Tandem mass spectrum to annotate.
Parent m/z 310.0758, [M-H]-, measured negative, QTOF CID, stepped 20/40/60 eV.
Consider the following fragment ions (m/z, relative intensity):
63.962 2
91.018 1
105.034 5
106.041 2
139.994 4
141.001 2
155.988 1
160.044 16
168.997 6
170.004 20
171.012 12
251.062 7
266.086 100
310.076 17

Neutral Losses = CO2 (carbon dioxide) to 266.086
Formula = C14H17NO5S
Smiles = C=CCN(C1CC1)S(=O)(=O)c1ccc(C(=O)O)cc1OC
Name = 4-[cyclopropyl(prop-2-en-1-yl)sulfamoyl]-3-methoxybenzoic acid
